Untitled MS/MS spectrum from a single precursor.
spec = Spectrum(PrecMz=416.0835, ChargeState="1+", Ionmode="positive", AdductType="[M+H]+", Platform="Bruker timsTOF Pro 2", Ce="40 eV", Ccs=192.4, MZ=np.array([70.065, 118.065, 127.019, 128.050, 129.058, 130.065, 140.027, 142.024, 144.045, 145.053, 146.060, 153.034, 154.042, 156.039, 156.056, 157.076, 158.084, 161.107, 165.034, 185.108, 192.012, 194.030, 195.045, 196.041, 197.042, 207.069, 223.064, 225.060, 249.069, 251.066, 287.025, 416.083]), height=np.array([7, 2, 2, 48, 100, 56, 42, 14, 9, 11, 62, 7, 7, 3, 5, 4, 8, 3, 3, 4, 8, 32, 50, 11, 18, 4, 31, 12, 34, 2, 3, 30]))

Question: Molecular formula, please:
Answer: C20H18ClN3O3S
Question: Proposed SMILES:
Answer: c1ccc(S(=O)(=O)N(C)C2CCN(c3ccccc3Cl)C2=O)c2ccncc12
Question: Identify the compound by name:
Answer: N-[1-(2-chlorophenyl)-2-oxopyrrolidin-3-yl]-N-methylisoquinoline-5-sulfonamide
